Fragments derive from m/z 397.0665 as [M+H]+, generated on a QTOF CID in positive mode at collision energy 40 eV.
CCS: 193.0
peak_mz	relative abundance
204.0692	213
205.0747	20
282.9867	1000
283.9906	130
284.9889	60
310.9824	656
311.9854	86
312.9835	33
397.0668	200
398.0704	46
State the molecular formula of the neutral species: C19H17BrN4O. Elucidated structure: NC1CCN(C(=O)c2cc(-c3cccnc3)nc3c(Br)cccc23)C1.
